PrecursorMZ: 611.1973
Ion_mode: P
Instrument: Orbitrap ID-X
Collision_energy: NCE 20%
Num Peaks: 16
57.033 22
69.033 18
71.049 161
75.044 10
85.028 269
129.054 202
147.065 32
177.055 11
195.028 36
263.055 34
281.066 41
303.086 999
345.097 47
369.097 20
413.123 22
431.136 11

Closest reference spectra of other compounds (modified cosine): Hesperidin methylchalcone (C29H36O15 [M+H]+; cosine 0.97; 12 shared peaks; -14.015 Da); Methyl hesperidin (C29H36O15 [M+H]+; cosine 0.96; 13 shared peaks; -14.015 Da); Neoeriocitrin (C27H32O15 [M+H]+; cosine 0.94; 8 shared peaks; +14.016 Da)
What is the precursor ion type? [M+H]+
Q: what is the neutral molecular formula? C28H34O15
Compound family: Phenylpropanoids and polyketides > Flavonoids > Flavonoid glycosides
Annotation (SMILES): COc1ccc(C2CC(=O)c3c(O)cc(OC4OC(COC5OC(C)C(O)C(O)C5O)C(O)C(O)C4O)cc3O2)cc1O
Any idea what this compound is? hesperidin
What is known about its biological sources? Citrus reticulata, Citrus deliciosa, Citrus unshiu, Citrus maxima and 54 more
